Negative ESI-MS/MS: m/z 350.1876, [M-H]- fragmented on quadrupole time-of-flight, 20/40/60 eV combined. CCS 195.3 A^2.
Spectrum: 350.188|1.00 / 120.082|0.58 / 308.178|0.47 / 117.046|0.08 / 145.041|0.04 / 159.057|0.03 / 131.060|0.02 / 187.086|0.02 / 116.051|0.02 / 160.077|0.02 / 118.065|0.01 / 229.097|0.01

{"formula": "C21H25N3O2", "smiles": "CC(=O)N1CCCN(CC(=O)Nc2ccc(C)c(C)c2)c2ccccc21", "name": "2-(5-acetyl-2,3,4,5-tetrahydro-1H-1,5-benzodiazepin-1-yl)-N-(3,4-dimethylphenyl)acetamide"}
